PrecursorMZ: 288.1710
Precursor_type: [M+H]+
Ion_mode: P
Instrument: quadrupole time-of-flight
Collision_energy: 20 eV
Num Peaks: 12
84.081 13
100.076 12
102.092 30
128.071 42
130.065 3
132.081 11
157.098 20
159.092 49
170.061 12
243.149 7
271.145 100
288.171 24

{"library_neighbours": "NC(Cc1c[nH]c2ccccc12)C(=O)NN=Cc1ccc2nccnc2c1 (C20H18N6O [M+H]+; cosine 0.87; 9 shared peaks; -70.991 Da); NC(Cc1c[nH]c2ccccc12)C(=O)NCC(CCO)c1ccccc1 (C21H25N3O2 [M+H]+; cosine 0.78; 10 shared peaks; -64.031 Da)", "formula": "C16H21N3O2", "fragments": "271.145 C16H19N2O2+; 159.092 C10H11N2+; 128.071 C6H10NO2+", "name": "(2R)-2-amino-1-(3-hydroxypiperidin-1-yl)-3-(1H-indol-3-yl)propan-1-one", "smiles": "NC(Cc1c[nH]c2ccccc12)C(=O)N1CCCC(O)C1"}
